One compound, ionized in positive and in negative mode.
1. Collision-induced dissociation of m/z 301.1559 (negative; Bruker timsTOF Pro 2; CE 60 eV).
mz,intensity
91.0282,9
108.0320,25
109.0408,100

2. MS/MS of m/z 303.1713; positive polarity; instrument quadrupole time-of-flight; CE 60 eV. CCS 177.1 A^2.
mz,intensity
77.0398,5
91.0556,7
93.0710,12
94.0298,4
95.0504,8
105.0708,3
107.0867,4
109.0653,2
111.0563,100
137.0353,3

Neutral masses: 302.1632 from 301.1559 as [M-H]-; 302.1640 from 303.1713 as [M+H]+.
Composition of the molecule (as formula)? C17H22N2O3
Annotate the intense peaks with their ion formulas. from the [M-H]- precursor, 109.0408 C5H5N2O-; 108.0320 C5H4N2O-; 91.0282 C5H3N2-
Elucidated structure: O=C(CC12CC3CC(CC(O)(C3)C1)C2)Nc1cnccc1O
